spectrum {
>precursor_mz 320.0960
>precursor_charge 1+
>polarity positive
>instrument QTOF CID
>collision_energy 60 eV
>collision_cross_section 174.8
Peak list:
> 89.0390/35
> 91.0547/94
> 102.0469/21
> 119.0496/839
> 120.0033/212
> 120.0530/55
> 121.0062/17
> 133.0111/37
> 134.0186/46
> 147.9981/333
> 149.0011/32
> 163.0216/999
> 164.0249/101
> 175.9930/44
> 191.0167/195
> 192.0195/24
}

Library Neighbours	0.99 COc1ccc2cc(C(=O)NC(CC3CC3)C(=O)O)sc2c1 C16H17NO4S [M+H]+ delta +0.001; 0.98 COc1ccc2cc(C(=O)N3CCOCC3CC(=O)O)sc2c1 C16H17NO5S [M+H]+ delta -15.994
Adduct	[M+H]+
Formula	C16H17NO4S
Rdbe	9
Groups	ester, amide, methoxy, benzene ring, thiophene
Smiles	COC(=O)CC1(NC(=O)c2cc3ccc(OC)cc3s2)CC1
